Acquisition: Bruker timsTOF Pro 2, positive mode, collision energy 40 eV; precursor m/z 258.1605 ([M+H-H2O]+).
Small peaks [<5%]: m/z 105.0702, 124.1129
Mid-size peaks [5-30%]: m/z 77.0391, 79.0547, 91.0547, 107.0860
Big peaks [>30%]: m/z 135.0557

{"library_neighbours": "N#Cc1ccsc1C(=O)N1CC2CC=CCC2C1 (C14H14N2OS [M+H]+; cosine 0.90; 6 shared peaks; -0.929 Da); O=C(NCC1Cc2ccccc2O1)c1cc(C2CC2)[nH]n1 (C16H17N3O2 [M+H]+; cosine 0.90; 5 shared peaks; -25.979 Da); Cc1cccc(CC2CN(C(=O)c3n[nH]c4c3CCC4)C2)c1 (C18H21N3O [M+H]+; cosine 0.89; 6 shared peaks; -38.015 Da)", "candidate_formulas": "C8H21N9S (-1.0 ppm), C15H21N3O2 (+1.5 ppm), C12H22FN3O3 (-2.7 ppm), C13H26NO3P (-4.5 ppm), C14H26ClNO2 (-5.2 ppm); 8 CHNOPSFCl formulas within 10 ppm", "formula": "C15H21N3O2", "fragments": "135.0557 C7H7N2O+; 91.0547 C7H7+; 77.0391 C6H5+", "smiles": "O=C(NCC1(C2(O)CCC2)CC1)c1n[nH]c2c1CCC2"}
